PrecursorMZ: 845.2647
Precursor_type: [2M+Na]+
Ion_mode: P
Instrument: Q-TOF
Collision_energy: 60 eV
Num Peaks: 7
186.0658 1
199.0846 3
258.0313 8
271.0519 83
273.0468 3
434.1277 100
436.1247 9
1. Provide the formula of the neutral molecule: C20H21N5O3S
2. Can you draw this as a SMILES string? CCn1c(SCC(=O)Nc2cccc(N3CCCC3=O)c2)nnc1-c1ccco1
